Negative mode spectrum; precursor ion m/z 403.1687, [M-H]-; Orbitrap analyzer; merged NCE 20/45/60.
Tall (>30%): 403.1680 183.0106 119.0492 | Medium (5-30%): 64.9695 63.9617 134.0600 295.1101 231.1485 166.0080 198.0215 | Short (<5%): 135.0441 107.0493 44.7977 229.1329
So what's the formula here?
C21H28N2O4S
Top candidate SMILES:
CC(=O)c1cccc(S(=O)(=O)NCC2CCN(Cc3cc(C)oc3C)CC2)c1
